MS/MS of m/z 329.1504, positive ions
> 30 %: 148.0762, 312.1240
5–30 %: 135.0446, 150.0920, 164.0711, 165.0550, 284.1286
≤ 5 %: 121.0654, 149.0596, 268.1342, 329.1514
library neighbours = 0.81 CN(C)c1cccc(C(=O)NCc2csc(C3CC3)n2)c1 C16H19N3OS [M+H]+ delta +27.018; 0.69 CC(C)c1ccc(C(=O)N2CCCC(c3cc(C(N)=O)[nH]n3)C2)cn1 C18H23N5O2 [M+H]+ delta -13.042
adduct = [M+H]+
neutral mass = 328.1423
formula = C18H20N2O4
neutral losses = H3N (ammonia) to 312.1240; CH3NO (formamide (or NH3 + CO)) to 284.1286
groups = amide, methoxy, benzene ring
smiles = COc1ccc(C)cc1NC(=O)COc1cc(C)ccc1C(N)=O
name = 2-{[(2-methoxy-5-methylphenyl)carbamoyl]methoxy}-4-methylbenzamide
instrument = Bruker timsTOF Pro 2
collision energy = 20 eV
ccs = 182.2
